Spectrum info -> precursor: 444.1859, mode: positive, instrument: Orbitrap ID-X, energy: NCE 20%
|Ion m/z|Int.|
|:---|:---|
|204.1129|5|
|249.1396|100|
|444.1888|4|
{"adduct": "[M+H]+", "candidate_formulas": "C22H26FN5O2S (-1.1 ppm), C16H31ClF5N3OS (-2.3 ppm), C19H33ClF2NO4P (-4.0 ppm), C24H29NO5S (+4.5 ppm); 85 CHNOPSFCl formulas within 5 ppm", "formula": "C22H26FN5O2S", "fragments": "249.1396 C14H18FN2O+", "smiles": "O=C(Nc1ccc(SCCCC(=O)N2CCN(c3ccccc3F)CC2)nn1)C1CC1"}
